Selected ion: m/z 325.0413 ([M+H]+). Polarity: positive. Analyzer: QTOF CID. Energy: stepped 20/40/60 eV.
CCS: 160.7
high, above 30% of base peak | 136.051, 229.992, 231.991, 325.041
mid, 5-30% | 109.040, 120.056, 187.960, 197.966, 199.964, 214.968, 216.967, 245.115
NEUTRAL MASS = 324.0334
FORMULA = C11H13BrN6O
GROUPS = methoxy; pyrrolidine; pyrimidine; aryl bromide
SMILES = COC1CC(c2ncn[nH]2)N(c2ncncc2Br)C1
